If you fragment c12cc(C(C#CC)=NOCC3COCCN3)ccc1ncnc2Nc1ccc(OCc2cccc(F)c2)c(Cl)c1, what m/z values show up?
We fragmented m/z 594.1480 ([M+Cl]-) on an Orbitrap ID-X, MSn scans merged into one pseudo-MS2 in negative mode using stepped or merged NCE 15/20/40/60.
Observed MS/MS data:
abundant: m/z 268.027; 449.124; 485.101; 558.169
less abundant: m/z 207.044; 232.051; 242.012; 272.022; 293.023; 294.030; 594.145
